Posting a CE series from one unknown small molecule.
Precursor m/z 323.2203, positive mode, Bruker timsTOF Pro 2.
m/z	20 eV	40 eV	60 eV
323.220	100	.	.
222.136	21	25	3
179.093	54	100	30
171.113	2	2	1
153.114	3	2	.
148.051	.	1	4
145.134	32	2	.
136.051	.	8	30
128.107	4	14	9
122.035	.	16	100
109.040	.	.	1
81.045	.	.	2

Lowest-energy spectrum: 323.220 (C15H27N6O2+) on top. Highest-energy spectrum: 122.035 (C5H4N3O+) on top.
Question: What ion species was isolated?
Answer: [M+H]+
Question: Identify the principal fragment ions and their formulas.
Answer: 222.136 C10H16N5O+; 179.093 C8H11N4O+; 145.134 C7H17N2O+; 136.051 C6H6N3O+; 128.107 C7H14NO+; 122.035 C5H4N3O+
Question: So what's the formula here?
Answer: C15H26N6O2
Question: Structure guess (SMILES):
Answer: CC1CN(CCNC(=O)Nc2cc3n(n2)CCN(C)C3)CCO1
